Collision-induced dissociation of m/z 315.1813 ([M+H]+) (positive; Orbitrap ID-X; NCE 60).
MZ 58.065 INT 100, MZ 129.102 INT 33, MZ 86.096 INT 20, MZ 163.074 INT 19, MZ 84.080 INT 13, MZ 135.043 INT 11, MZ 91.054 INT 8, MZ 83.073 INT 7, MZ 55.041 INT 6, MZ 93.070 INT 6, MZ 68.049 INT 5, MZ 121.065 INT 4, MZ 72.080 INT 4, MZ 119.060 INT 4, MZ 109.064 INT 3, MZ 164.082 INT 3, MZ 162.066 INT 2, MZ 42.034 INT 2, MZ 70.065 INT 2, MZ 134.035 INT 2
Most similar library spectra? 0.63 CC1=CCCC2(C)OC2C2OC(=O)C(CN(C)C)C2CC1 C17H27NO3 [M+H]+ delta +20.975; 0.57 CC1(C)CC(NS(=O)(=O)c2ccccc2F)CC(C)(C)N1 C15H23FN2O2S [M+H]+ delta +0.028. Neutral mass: 314.1743. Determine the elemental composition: C17H22N4O2. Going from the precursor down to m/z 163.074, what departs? C9H14NO. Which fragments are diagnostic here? 58.065 = dimethyliminium. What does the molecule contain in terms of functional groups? tertiary amine, nitrile, benzene ring. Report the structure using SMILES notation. Cc1ccc(OCc2nc(C#N)c(NCCCN(C)C)o2)cc1.
